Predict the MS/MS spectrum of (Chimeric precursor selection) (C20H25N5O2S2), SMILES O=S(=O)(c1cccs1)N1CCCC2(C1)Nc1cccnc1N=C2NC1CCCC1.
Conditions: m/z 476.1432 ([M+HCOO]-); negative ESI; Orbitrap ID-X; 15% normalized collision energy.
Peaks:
430.1375:100 146.9573:15 44.9976:26
